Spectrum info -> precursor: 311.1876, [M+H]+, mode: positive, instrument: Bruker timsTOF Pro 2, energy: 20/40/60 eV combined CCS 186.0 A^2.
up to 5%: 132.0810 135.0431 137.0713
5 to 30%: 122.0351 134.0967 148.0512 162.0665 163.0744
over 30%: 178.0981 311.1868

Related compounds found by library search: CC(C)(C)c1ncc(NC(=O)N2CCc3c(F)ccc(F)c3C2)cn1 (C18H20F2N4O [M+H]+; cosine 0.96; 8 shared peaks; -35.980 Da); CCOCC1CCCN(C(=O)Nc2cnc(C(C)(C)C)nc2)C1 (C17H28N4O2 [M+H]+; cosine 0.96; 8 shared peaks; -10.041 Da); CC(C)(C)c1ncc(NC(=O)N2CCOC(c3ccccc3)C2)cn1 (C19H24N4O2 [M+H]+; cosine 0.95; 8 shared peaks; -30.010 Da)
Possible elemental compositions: C10H24ClFN8 (+2.2 ppm), C18H22N4O (+3.1 ppm), C12H24F2N4O3 (-4.3 ppm), C8H20F2N10O (+4.4 ppm); 22 CHNOPSFCl formulas within 10 ppm
Molecular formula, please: C18H22N4O
Give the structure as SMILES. CC(C)(C)c1ncc(NC(=O)N2CCc3ccccc3C2)cn1
Exam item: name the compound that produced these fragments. N-(2-tert-butylpyrimidin-5-yl)-1,2,3,4-tetrahydroisoquinoline-2-carboxamide
